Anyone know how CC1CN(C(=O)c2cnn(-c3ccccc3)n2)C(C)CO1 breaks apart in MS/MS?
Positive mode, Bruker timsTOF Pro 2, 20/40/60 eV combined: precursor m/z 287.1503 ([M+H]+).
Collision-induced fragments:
77.039 7 "C6H5+"
89.039 14
90.034 5 "C6H4N+"
98.097 7 "C6H12N+"
116.050 12
117.046 20
172.051 100 "C9H6N3O+"
229.109 9 "C12H13N4O+"
230.097 6 "C12H12N3O2+"
287.151 31 "C15H19N4O2+"
